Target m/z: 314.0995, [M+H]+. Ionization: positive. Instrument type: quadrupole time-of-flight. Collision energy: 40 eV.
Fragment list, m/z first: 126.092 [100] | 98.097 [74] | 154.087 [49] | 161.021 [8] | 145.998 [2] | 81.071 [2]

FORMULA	C13H19N3O2S2
SMILES	CSc1sc(NC(=O)CN2CCCCCC2=O)nc1C
